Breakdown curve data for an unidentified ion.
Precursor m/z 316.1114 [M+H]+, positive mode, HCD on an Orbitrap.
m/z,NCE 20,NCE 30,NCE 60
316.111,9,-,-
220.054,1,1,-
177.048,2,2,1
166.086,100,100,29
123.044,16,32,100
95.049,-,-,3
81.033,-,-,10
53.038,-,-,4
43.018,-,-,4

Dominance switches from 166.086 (C9H12NO2+) to 123.044 (C7H7O2+) across the collision energy range.
Give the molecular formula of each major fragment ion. 166.086 C9H12NO2+, 123.044 C7H7O2+, 81.033 C5H5O+
MolecularFormula: C16H17N3O2S
Write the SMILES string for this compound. c1c(C)oc(C)c1C(=O)NCCn1ccc(-c2cccs2)n1
